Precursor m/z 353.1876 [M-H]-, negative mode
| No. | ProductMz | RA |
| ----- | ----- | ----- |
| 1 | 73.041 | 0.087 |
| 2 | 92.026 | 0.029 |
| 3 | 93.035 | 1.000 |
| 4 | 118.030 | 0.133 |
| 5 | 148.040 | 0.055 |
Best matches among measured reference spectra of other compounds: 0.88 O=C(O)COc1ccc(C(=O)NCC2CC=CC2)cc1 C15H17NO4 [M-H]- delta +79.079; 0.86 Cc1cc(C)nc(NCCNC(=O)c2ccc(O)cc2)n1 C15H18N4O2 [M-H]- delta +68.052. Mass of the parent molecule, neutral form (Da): 354.1943. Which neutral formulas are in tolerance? C21H26N2O3 (+1.5 ppm), C18H33ClF2S (-3.0 ppm), C18H30ClF3O (+3.2 ppm), C16H35ClN2S2 (+5.2 ppm), C18H36Cl2S (+9.6 ppm); 46 CHNOPSFCl formulas within 10 ppm. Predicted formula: C21H26N2O3. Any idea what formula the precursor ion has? C21H25N2O3-. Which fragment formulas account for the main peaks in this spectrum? 148.040 C8H6NO2-; 118.030 C7H4NO-; 93.035 C6H5O-; 73.041 C2H5N2O-. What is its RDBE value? 10. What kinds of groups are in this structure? amide, phenol, benzene ring. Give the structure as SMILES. CC(C)C(CNC(=O)CNC(=O)c1ccc(O)cc1)Cc1ccccc1. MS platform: Bruker timsTOF Pro 2. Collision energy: 60 eV. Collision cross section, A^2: 190.9.
